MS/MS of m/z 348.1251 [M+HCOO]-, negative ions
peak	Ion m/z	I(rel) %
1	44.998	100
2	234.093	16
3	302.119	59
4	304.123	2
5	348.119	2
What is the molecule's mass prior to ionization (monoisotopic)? 303.1271. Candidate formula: C17H18FNO3. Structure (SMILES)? O=C(Cc1ccc(F)cc1)NCC(O)(c1ccco1)C1CC1. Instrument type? Orbitrap ID-X. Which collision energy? NCE 15.
